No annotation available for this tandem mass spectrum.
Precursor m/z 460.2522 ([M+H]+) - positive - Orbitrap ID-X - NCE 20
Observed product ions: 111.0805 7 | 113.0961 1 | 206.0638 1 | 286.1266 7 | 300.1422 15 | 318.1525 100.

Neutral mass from [M+H]+: 460.2522 - 1.0073 = 459.2449 Da.
Mass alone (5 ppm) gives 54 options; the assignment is C26H37NO4S, error +1.3 ppm, RDBE 9.
Fragment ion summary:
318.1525 C18H24NO2S+, loss of C8H14O2
300.1422 C18H22NOS+, loss of C8H16O3
286.1266 C17H20NOS+, loss of C9H18O3
111.0805 C7H11O+, loss of C19H27NO3S
Fragments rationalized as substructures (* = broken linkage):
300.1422 *c1sc(C2=CCCCC2)cc1N(*)C(=O)C1CCC(C)CC1
286.1266 *c1sc(C2=CCCCC2)cc1N(*)C1CCC(OC)CC1
111.0805 *C1CCC(OC)CC1
Compound: COC1CCC(N(C(=O)C2CCC(C)CC2)c2cc(C3=CCCCC3)sc2C(=O)O)CC1; Formula: C26H37NO4S
Stereo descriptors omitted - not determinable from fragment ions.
